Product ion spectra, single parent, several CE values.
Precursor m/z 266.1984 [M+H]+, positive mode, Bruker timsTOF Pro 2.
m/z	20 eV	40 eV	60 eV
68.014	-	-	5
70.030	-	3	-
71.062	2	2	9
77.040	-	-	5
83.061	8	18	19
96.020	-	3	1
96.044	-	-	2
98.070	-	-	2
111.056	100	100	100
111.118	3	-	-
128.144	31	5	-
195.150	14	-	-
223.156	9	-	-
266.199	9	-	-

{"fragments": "128.144 C8H18N+", "formula": "C13H23N5O", "smiles": "NCCn1cc(C(=O)NCCCC2CCCC2)nn1", "name": "1-(2-aminoethyl)-N-(3-cyclopentylpropyl)-1H-1,2,3-triazole-4-carboxamide"}
